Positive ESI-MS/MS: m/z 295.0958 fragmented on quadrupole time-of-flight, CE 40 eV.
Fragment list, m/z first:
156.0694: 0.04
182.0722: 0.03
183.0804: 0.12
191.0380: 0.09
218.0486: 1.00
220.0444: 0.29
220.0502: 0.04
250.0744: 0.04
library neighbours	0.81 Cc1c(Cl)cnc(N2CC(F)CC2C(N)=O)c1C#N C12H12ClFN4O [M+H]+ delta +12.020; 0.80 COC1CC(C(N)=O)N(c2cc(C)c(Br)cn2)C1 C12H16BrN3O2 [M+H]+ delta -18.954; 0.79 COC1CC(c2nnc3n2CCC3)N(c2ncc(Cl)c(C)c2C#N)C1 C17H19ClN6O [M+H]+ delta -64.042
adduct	[M+H]+
formula	C13H15ClN4O2
precursor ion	C13H16ClN4O2+
fragments	250.0744 C12H13ClN3O+, 218.0486 C11H9ClN3+, 191.0380 C10H8ClN2+
groups	amide, methoxy, nitrile, pyridine, pyrrolidine, aryl chloride
smiles	COC1CC(C(N)=O)N(c2ncc(Cl)c(C)c2C#N)C1
